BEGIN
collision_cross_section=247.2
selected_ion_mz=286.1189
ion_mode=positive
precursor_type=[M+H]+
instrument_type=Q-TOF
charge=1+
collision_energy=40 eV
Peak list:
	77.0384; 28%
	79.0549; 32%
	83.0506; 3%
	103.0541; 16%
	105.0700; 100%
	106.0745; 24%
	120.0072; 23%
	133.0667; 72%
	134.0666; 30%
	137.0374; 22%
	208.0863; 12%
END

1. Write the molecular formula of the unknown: C15H15N3O3
2. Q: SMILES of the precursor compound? NC(=O)c1cc(C(=O)NC2CCOc3ccccc32)c[nH]1
